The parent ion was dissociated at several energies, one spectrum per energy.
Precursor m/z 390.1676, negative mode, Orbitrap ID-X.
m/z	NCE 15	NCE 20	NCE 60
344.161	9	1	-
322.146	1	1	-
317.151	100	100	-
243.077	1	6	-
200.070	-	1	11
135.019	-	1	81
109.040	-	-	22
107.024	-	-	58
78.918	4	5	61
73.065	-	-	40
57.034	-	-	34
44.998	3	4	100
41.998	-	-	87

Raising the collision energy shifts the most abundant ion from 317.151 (C17H21N2O4-) to 44.998 (CHO2-).
PRECURSOR_TYPE:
[M+HCOO]-
Which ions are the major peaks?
317.151 C17H21N2O4-; 200.070 C12H10NO2-; 135.019 C6H3N2O2-; 109.040 C5H5N2O-; 107.024 C5H3N2O-; 73.065 C4H9O-; 57.034 C3H5O-; 44.998 CHO2-
MolecularFormula:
C18H23N3O4
Putative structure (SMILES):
CC(C)(C)OC(=O)NC1(C#N)CCN(C(=O)OCc2ccccc2)C1
